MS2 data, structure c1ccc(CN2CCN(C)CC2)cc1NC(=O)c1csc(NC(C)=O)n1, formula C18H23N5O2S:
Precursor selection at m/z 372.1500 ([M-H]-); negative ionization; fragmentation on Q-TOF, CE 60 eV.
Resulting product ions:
81.9760[31] = C3NS-
83.0257[47]
99.0001[23]
107.0249[100]
130.0521[36] = C8H6N2-
141.0121[21] = C5H5N2OS-
204.1504[36] = C12H18N3-
229.1481[42]
